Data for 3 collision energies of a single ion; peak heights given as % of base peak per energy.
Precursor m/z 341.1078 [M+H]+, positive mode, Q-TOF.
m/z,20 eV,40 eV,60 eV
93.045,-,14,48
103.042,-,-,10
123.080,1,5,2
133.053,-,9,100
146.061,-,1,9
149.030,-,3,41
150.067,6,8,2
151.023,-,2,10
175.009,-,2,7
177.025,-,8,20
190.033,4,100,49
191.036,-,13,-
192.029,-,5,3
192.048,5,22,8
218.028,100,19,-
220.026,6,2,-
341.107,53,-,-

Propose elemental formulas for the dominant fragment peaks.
218.028 C11H8NO2S+; 192.048 C10H10NOS+; 190.033 C10H8NOS+; 149.030 C8H7NS+; 93.045 C5H5N2+
MolecularFormula:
C17H16N4O2S
Which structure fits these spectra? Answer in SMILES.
c1cc(OC)ccc1-c1ncc(C(=O)N(C)Cc2cnccn2)s1
